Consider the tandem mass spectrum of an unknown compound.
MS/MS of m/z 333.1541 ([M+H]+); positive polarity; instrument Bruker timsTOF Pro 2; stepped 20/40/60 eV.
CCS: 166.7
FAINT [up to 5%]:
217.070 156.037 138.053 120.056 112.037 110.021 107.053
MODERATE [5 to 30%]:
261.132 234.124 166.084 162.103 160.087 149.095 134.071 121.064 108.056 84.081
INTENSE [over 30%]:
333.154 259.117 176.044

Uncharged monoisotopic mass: 332.1460. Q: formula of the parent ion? C14H20F3N4O2+. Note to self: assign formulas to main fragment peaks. 261.132 C11H16F3N4+; 259.117 C11H14F3N4+; 162.103 C9H12N3+. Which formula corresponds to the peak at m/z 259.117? C11H14F3N4+. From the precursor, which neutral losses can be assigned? C3H6O2 (C3H6O2 (methyl acetate or propionic acid)) to 259.117. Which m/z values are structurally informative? 84.081 = tetrahydropyridinium (piperidine type). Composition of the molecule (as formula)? C14H19F3N4O2. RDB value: 6. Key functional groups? ester; secondary amine; aniline nitrogen; piperidine; pyrimidine; trifluoromethyl. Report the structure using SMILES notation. CCOC(=O)c1nccc(N2CCCC(NCC(F)(F)F)C2)n1.
